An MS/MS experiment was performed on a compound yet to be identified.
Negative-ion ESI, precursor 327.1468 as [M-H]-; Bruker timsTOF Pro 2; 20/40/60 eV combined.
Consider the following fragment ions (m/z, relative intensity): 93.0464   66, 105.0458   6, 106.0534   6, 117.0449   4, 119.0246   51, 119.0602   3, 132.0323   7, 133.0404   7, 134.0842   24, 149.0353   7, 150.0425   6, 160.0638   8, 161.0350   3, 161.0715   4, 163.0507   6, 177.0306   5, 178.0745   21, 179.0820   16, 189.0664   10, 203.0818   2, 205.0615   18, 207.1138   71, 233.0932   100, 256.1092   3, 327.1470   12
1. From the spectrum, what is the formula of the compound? C17H20N4O3
2. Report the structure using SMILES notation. CCNc1ccc(C(=O)OCC)cc1NC(=O)Cc1cncnc1
3. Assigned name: ethyl 4-(ethylamino)-3-[2-(pyrimidin-5-yl)acetamido]benzoate
